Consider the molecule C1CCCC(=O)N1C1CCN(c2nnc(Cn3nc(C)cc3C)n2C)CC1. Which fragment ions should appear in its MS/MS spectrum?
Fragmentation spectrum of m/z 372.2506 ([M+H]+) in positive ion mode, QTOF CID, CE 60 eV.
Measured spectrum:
strong (>30%): 109.077 [C6H9N2+] 110.097 [C7H12N+] 138.092 [C8H12NO+] 166.123 [C10H16NO+]
medium (5-30%): 82.066 [C5H8N+] 111.067 [C4H7N4+] 137.108 [C8H13N2+] 165.139 [C10H17N2+]
Ion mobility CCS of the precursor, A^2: 193.9
